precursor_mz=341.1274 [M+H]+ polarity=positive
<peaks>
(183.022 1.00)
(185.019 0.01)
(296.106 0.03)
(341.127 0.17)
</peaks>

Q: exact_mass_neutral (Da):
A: 340.1190
Q: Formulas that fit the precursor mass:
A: C12H14F2N8O2 (-1.9 ppm), C14H17F5N2O2 (-2.6 ppm), C16H21ClN2O4 (+3.3 ppm), C17H22ClFN2S (+7.3 ppm), C12H23ClFN4O2P (-8.8 ppm); 72 CHNOPSFCl formulas within 10 ppm
Q: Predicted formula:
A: C16H21ClN2O4
Q: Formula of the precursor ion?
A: C16H22ClN2O4+
Q: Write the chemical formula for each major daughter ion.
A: 296.106 C15H19ClNO3+; 183.022 C9H8ClO2+
Q: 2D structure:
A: COCC1(C(N)=O)CCCN1Cc1cc2c(cc1Cl)OCCO2
Q: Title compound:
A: 1-[(7-chloro-2,3-dihydro-1,4-benzodioxin-6-yl)methyl]-2-(methoxymethyl)pyrrolidine-2-carboxamide
Q: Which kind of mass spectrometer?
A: Bruker timsTOF Pro 2
Q: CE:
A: 20 eV
